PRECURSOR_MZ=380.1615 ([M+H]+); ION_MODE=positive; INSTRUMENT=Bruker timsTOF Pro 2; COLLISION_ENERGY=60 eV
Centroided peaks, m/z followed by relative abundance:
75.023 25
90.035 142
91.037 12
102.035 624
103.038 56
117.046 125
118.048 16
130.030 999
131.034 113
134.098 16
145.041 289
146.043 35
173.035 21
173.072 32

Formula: C21H21N3O4
Smiles: CCn1nc(C(=O)OCC(=O)Nc2cc(C)ccc2C)c2ccccc2c1=O
Name: [(2,5-dimethylphenyl)carbamoyl]methyl 3-ethyl-4-oxo-3,4-dihydrophthalazine-1-carboxylate
